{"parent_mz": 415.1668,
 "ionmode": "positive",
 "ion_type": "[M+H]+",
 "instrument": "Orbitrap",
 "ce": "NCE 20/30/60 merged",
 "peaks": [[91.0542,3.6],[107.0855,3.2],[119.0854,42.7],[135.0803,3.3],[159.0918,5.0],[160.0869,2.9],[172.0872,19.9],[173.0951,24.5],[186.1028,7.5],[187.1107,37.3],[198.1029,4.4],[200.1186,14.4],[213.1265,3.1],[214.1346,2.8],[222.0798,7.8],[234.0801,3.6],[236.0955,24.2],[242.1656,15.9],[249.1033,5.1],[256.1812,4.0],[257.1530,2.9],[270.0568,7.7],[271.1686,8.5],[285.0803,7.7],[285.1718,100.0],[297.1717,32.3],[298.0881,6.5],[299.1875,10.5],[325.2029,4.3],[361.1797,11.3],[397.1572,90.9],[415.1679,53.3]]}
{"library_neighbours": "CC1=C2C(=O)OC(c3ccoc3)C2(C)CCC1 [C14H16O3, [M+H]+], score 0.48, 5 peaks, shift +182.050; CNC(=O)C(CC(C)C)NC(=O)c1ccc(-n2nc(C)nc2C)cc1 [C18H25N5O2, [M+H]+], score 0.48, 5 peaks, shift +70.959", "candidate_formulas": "C22H23FN2O5 (+1.0 ppm), C19H28Cl2N4O2 (+1.4 ppm), C14H27FN4O7S (+2.6 ppm), C23H24F2N2OS (+4.3 ppm); 78 CHNOPSFCl formulas within 5 ppm", "formula": "C19H28Cl2N4O2", "smiles": "Cn1c(CCCCCCC(=O)NO)nc2cc(N(CCCl)CCCl)ccc21", "name": "Tinostamustine"}
